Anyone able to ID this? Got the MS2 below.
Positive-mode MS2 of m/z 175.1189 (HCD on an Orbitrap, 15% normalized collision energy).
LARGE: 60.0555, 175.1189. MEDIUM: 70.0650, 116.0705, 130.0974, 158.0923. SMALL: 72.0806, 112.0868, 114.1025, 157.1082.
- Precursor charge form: [M+H]+
- Top-ranked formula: C6H14N4O2
- Can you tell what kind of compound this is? Carboxylic acids and derivatives / Amino acids, peptides, and analogues
- Translate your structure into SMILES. C(N)(CCCN=C(N)N)C(=O)O
- Molecule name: Arginine
